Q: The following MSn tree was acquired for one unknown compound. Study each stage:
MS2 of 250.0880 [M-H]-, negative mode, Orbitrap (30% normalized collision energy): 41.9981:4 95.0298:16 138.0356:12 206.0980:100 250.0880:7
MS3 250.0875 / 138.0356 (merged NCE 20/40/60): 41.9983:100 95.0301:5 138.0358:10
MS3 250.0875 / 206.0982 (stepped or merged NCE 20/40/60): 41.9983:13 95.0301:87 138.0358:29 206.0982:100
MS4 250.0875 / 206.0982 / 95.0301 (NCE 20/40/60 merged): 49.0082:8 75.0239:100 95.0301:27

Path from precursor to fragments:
C13H13FNO3-, minus C6H8O2 gives C7H5FNO-
C13H13FNO3-, minus CO2 gives C12H13FNO-, minus C6H9NO gives C6H4F-
MolecularFormula:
C13H14FNO3
Write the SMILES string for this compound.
O=C(O)C1CCCN(C(=O)c2ccc(F)cc2)C1
